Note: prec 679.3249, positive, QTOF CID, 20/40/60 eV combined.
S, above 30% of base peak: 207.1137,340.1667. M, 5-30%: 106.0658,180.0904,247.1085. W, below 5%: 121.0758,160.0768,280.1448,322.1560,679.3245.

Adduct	[2M+H]+
Formula	C19H21N3O3
Rdbe	11
Smiles	COCC(=O)Nc1ccc(NC2CCN(c3ccccc3)C2=O)cc1
